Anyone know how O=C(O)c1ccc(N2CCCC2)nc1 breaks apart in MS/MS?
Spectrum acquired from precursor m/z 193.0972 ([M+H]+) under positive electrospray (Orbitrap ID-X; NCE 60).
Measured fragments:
193.097 / 6 C10H13N2O2+ | 191.082 / 21 | 176.058 / 4 C9H8N2O2+ | 163.050 / 7 C8H7N2O2+ | 151.050 / 100 C7H7N2O2+ | 147.092 / 7 C9H11N2+ | 139.050 / 5 C6H7N2O2+ | 133.040 / 26 C7H5N2O+ | 124.039 / 4 C6H6NO2+ | 123.055 / 9 C6H7N2O+ | 121.040 / 3 C6H5N2O+ | 112.039 / 5 | 107.060 / 3 C6H7N2+ | 106.029 / 8 C6H4NO+ | 105.045 / 5 C6H5N2+ | 96.044 / 6 C5H6NO+ | 78.034 / 18 C5H4N+ | 55.054 / 11 C4H7+ | 51.023 / 3 C4H3+
